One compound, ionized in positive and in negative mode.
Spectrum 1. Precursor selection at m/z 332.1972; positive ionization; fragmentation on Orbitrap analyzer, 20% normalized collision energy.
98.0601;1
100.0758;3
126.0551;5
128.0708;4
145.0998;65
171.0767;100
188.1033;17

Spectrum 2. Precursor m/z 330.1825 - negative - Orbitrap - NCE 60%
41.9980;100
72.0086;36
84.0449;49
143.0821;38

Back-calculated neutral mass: 331.1899 from 332.1972 as [M+H]+; 331.1898 from 330.1825 as [M-H]-.
What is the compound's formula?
C18H25N3O3
Fragment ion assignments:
from the [M+H]+ precursor, 188.1033 C7H14N3O3+; 171.0767 C7H11N2O3+; 128.0708 C6H10NO2+; 126.0551 C6H8NO2+
Candidate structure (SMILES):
C(N)(=O)C1CCC(CNC(=O)NC2c3cc(C)ccc3CC2C)O1
